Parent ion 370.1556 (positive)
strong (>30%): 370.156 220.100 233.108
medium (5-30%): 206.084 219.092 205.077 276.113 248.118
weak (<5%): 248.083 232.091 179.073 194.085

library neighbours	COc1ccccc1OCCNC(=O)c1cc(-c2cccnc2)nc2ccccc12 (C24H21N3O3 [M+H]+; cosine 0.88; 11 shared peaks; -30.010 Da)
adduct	[M+H]+
formula	C23H19N3O2
precursor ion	C23H20N3O2+
rdbe	16
smiles	O=C(NCCOc1ccccc1)c1cc(-c2ccncc2)nc2ccccc12
instrument	Bruker timsTOF Pro 2
collision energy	20/40/60 eV combined
ccs	194.3
